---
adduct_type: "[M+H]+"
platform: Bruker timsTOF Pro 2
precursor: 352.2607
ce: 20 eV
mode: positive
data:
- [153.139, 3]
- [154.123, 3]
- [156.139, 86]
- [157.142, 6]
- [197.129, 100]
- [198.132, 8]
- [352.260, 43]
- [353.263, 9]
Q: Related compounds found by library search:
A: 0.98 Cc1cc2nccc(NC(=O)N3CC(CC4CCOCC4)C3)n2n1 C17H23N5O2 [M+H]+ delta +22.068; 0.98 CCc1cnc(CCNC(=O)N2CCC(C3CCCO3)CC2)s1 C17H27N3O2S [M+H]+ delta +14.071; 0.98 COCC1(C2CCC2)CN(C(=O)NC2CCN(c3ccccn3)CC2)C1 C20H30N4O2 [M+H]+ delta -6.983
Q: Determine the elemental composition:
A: C19H33N3O3
Q: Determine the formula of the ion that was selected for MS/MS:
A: C19H34N3O3+
Q: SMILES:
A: O=C1CCCCCN1CCCNC(=O)N1CCOCC2(CCCC2)C1
